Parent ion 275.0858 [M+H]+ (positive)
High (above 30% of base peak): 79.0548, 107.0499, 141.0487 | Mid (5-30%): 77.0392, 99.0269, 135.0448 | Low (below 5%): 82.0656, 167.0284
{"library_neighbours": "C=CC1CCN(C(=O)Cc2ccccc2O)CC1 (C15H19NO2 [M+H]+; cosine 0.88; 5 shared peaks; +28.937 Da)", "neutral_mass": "274.0776", "formula": "C14H14N2O2S", "smiles": "s1c(NC(=O)C2CC2c2ccco2)nc2c1CCC2", "name": "N-{4H,5H,6H-cyclopenta[d][1,3]thiazol-2-yl}-2-(furan-2-yl)cyclopropane-1-carboxamide", "instrument": "Bruker timsTOF Pro 2", "collision_energy": "40 eV", "ccs": "167.6"}
